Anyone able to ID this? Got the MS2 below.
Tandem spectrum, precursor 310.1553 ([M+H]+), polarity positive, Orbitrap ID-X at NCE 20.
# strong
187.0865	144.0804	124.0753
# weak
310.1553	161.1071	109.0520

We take [M+H]+, so the intact neutral weighs 310.1553 - 1.0073 = 309.1480 Da.
Even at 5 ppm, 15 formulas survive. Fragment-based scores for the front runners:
C18H19N3O2 +1.0 ppm, 100%
C8H17F2N9O2 +2.3 ppm, 100%
C15H20FN3O3 -2.7 ppm, 100%
Tie-break: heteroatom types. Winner C18H19N3O2 (+1.0 ppm, RDBE 11); runner-up C8H17F2N9O2 needs more element kinds.
Fragments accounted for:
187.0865 C11H11N2O+, loss of C7H9NO
161.1071 C10H13N2+, loss of C8H7NO2
144.0804 C10H10N+, loss of C8H10N2O2
124.0753 C7H10NO+, loss of C11H10N2O
Annotated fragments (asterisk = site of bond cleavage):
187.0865 *C(=O)NCCc1c[nH]c2ccccc12
161.1071 *NCCc1c[nH]c2ccccc12
144.0804 *CCc1c[nH]c2ccccc12
124.0753 *Nc1ccccc1OC
Assigned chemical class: Benzene and substituted derivatives
The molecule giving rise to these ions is COc1ccccc1NC(=O)NCCc1c[nH]c2ccccc12 (C18H19N3O2).
